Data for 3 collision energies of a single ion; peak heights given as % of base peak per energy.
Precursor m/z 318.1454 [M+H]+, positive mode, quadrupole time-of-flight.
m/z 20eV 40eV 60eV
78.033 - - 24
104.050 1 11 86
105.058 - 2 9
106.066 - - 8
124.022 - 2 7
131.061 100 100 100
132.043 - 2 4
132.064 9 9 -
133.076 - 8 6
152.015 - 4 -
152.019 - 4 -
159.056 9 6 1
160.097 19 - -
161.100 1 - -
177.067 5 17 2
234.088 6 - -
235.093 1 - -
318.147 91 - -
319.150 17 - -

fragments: 160.097 C7H14NO3+, 131.061 C8H7N2+, 104.050 C7H6N+, 78.033 C5H4N+
formula: C16H19N3O4
smiles: O=C(O)CN(C(=O)Cc1cnn2ccccc12)C1CCOCC1
